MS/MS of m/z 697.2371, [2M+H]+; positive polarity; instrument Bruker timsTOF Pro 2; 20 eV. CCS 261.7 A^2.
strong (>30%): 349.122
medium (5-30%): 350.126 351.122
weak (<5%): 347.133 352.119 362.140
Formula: C17H20N2O4S
